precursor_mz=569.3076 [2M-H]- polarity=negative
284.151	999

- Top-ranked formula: C14H23NO5
- Precursor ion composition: C28H45N2O10-
- For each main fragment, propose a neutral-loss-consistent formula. 284.151 C14H22NO5-
- MS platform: Bruker timsTOF Pro 2
- Energy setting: stepped 20/40/60 eV
- Collision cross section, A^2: 247.9
